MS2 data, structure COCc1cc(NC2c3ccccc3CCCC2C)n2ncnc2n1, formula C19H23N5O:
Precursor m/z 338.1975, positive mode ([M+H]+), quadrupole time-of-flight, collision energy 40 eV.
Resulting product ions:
117.0703 100 C9H9+
148.0623 37 C6H6N5+
180.0883 35 C7H10N5O+
95.0357 15
159.1172 12 C12H15+
115.0547 5 C9H7+
91.0547 3 C7H7+
131.0859 2 C10H11+
